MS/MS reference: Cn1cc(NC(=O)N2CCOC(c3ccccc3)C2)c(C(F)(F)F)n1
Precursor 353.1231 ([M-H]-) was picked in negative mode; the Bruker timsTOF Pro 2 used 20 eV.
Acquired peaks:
119.0493[2] = C8H7O-;
132.0821[17] = C9H10N-;
133.0658[2] = C9H9O-;
162.0922[61] = C10H12NO-;
164.0440[16] = C5H5F3N3-;
174.9986[2];
190.0233[42] = C6H3F3N3O-;
353.1237[100] = C16H16F3N4O2-
Collision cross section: 181.5
